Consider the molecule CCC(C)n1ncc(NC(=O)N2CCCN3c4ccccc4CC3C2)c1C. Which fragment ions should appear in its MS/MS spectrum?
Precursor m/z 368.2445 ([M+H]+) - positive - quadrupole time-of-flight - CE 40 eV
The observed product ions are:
strong (>30%): 124.0508 [C5H6N3O+]
medium (5-30%): 144.0810 [C10H10N+] 146.0966 [C10H12N+] 161.1077 [C10H13N2+] 180.1135 [C9H14N3O+] 189.1391 [C12H17N2+]
weak (<5%): 132.0810 [C9H10N+]
CCS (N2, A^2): 188.6
